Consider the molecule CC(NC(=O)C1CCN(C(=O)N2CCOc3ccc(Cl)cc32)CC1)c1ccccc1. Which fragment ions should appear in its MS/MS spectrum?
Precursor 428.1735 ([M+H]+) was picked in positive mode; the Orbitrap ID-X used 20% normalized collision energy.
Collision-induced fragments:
m/z 277.1550 intensiteit 6
m/z 259.1442 intensiteit 19 "C15H19N2O2+"
m/z 155.0817 intensiteit 13 "C7H11N2O2+"
m/z 112.0758 intensiteit 100 "C6H10NO+"
m/z 105.0700 intensiteit 11 "C8H9+"
